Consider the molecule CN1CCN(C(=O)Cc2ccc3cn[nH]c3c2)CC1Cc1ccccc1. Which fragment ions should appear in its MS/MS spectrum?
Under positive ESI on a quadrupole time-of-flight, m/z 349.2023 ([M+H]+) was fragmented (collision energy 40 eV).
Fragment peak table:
349.199	24
319.163	85
318.161	144
306.158	91
216.114	999
202.098	47
191.155	378
188.109	78
169.076	23
159.055	33
134.096	50
131.061	658
117.070	198
115.054	48
99.092	71
96.044	22
91.054	76
CCS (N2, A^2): 181.0
